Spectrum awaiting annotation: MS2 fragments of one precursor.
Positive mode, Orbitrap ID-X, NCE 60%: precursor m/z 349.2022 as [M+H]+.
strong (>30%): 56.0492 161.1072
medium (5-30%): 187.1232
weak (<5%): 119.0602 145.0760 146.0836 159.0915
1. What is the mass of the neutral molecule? 348.1950
2. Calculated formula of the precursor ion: C21H25N4O+
3. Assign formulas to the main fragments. 187.1232 C12H15N2+, 161.1072 C10H13N2+, 56.0492 C3H6N+
4. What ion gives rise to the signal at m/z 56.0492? C3H6N+
5. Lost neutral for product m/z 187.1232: C9H10N2O
6. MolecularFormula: C21H24N4O
7. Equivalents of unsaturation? 12
8. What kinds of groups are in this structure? urea; benzene ring; imidazole
9. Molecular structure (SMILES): c12ccccc1nc(C(C)C)n2C1CN(C(=O)Nc2ccc(C)cc2)C1
